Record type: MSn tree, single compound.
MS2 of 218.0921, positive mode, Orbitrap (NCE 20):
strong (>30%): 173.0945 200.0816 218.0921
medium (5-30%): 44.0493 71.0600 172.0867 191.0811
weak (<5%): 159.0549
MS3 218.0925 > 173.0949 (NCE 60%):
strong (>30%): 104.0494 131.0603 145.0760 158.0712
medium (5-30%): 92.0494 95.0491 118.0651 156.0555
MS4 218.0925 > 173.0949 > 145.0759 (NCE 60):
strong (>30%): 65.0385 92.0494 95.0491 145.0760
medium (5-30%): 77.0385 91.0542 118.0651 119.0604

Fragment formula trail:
C11H12N3O2+ -(CHO2)-> C10H11N3+ -(CH2N)-> C9H9N2+
Adduct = [M+H]+
Formula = C11H11N3O2
Smiles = c1c(Nc2cccc(C(=O)O)c2)cnn1C
